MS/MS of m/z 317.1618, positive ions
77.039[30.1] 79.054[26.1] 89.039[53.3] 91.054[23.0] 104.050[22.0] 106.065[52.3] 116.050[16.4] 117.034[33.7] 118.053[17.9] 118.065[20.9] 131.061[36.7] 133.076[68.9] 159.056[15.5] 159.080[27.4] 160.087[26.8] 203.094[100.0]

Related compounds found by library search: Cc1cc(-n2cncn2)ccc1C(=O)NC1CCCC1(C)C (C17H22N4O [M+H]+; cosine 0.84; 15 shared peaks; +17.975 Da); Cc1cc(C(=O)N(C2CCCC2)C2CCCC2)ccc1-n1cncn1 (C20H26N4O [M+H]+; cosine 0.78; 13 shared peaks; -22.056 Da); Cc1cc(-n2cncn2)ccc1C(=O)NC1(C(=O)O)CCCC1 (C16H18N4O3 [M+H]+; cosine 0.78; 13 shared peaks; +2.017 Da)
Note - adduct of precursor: [M+H]+
Possible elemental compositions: C16H20N4O3 (+3.1 ppm), C10H22F2N4O5 (-4.1 ppm), C8H25ClN8OS (-4.8 ppm), C11H20F4N4O2 (+7.2 ppm); 35 CHNOPSFCl formulas within 10 ppm
What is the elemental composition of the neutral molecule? C16H20N4O3
Proposed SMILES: Cc1cc(C(=O)NC2(CO)CCOCC2)ccc1-n1cncn1
Which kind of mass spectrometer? Bruker timsTOF Pro 2
CE: 60 eV
CCS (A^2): 190.9
